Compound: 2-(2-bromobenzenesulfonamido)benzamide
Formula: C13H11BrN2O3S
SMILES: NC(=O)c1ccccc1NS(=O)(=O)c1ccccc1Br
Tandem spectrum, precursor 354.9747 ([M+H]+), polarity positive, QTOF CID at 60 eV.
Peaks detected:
[91.0426]=16, [92.0262]=74, [119.0370]=80, [166.0657]=100, [167.0732]=80, [194.0614]=25, [195.0681]=35
